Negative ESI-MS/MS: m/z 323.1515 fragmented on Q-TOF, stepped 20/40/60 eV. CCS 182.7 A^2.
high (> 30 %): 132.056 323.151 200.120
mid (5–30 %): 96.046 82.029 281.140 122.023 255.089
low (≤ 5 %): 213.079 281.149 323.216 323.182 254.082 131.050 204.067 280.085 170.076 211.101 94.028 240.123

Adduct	[M-H]-
Fragments	281.140 C16H17N4O-; 255.089 C13H11N4O2-; 213.079 C11H9N4O-; 200.120 C12H14N3-; 132.056 C7H6N3-; 122.023 C6H4NO2-; 96.046 C5H6NO-; 82.029 C4H4NO-
Formula	C18H20N4O2
Smiles	Cc1cc(CC(=O)Nc2nc3ccccc3n2C2CCCC2)no1
